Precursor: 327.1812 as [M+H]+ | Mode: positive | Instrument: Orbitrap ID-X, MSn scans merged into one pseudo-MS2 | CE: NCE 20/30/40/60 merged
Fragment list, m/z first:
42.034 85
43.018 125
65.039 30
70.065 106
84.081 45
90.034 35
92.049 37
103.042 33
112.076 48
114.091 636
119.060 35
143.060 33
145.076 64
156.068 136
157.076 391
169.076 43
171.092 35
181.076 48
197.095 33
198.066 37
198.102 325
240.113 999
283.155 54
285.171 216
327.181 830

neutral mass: 326.1743
formula: C18H22N4O2
precursor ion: C18H23N4O2+
neutral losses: C4H9NO (morpholine) to 240.113
groups: ketone, tertiary amine, benzene ring, morpholine, imidazole, pyrazole
smiles: CC(=O)c1c(C)nn2c3ccccc3n(CCN3CCOCC3)c12
